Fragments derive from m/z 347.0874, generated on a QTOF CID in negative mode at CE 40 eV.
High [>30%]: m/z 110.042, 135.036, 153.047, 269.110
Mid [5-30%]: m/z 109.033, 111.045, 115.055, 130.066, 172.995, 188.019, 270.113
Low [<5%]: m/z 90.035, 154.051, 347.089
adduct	[M-H]-
neutral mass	348.0944
precursor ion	C17H16FN2O3S-
formula	C17H17FN2O3S
smiles	CS(=O)(=O)Nc1ccc(F)cc1C(=O)NC1CCc2ccccc21
